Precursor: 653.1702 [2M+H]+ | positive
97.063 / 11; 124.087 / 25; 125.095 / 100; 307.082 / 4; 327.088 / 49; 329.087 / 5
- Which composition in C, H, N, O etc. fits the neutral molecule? C14H13F3N4S
- Which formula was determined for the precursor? C28H27F6N8S2+
- Exercise: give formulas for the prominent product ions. 327.088 C14H14F3N4S+, 307.082 C14H13F2N4S+, 124.087 C6H10N3+, 97.063 C4H7N3+
- Can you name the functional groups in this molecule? nitrile, thioether, benzene ring, trifluoromethyl
- Give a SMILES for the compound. c1cc(SCc2nnc(C)n2CC)cc(C(F)(F)F)c1C#N
- Which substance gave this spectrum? 4-{[(4-ethyl-5-methyl-4H-1,2,4-triazol-3-yl)methyl]sulfanyl}-2-(trifluoromethyl)benzonitrile
- MS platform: Bruker timsTOF Pro 2
- Collision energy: 60 eV
- Collision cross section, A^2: 223.8
